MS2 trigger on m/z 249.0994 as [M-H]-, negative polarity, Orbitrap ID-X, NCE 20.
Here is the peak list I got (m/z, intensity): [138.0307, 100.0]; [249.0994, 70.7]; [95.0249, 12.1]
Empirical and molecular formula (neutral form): C11H14N4O3
Precursor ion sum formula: C11H13N4O3-
Identify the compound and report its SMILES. CN1CCC(CNC(=O)c2cc(=O)[nH]cn2)C1=O
